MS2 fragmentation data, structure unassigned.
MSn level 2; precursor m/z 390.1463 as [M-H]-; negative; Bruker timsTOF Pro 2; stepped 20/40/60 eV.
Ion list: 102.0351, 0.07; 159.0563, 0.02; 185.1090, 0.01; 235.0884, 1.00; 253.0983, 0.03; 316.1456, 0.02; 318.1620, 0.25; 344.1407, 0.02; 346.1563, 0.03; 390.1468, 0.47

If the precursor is [M-H]-, then M = 390.1463 + 1.0073 = 391.1536 Da.
The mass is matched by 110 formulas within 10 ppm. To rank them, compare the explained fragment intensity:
C22H21N3O4 +0.9 ppm, 100%
C12H19F2N9O4 +2.0 ppm, 100%
C19H22FN3O5 -2.0 ppm, 100%
C14H25N5O6S +2.6 ppm, 100%
Candidate C22H21N3O4 preferred (+0.9 ppm, RDBE 14); candidates such as C12H19F2N9O4 achieve the same coverage only with more heteroatom kinds.
Going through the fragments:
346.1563 C21H20N3O2-, loss of carbon dioxide (CO2)
318.1620 C20H20N3O-, loss of C2O3
235.0884 C15H11N2O-, loss of C7H9NO3
102.0351 C7H4N-, loss of C15H16N2O4
Product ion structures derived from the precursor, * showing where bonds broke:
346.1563 *C1CCCCN1C(=O)c1ccc(-c2nnc(-c3ccc(C)cc3)o2)cc1
235.0884 *c1ccc(-c2nnc(-c3ccc(C)cc3)o2)cc1
Structure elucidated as Cc1ccc(-c2nnc(-c3ccc(C(=O)N4CCCCC4C(=O)O)cc3)o2)cc1; its formula is C22H21N3O4.
